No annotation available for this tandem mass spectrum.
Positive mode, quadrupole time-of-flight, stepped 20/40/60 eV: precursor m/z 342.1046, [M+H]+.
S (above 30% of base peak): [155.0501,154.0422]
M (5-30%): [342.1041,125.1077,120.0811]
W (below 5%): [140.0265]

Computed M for [M+H]+: 342.1046 - 1.0073 = 341.0973
10 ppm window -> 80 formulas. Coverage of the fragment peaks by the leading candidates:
C8H20ClN9S2 +0.5 ppm, 100%
C12H15N5O7 +0.5 ppm, 100%
C15H20ClN3O2S +2.5 ppm, 100%
C21H15N3S -3.9 ppm, 100%
The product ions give C15H20ClN3O2S and C12H15N5O7 the same support; formula: C15H20ClN3O2S (+2.5 ppm, RDBE 7).
Annotated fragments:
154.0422 C8H9ClN+, loss of C7H12N2O2S
140.0265 C7H7ClN+, loss of C8H14N2O2S
125.1077 C7H13N2+, loss of C8H8ClNO2S
120.0811 C8H10N+, loss of C7H11ClN2O2S
Cleaved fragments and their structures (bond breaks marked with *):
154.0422 *N(C)c1ccc(C)c(Cl)c1
125.1077 *c1cn(CC(C)C)cn1
120.0811 *c1cc(N(*)C)ccc1C
Assigned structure Cc1ccc(N(C)S(=O)(=O)c2cn(CC(C)C)cn2)cc1Cl; molecular formula C15H20ClN3O2S.
